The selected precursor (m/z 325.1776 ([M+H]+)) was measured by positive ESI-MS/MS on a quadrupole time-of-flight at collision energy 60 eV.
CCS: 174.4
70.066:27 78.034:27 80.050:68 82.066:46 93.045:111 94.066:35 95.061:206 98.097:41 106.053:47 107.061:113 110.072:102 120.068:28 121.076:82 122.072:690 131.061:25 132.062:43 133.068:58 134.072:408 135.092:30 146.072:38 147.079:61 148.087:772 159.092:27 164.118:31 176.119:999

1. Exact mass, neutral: 324.1699
2. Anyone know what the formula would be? C17H20N6O
3. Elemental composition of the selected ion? C17H21N6O+
4. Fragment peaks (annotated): 176.119 C10H14N3+, 148.087 C8H10N3+, 134.072 C7H8N3+, 122.072 C6H8N3+, 95.061 C5H7N2+
5. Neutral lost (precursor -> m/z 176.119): C7H7N3O
6. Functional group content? amide; nitrile; piperidine
7. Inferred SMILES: Cc1ccc(N2CCCC(N(C)C(=O)c3cc(C#N)c[nH]3)C2)nn1
8. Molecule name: 4-cyano-N-methyl-N-[1-(6-methylpyridazin-3-yl)piperidin-3-yl]-1H-pyrrole-2-carboxamide
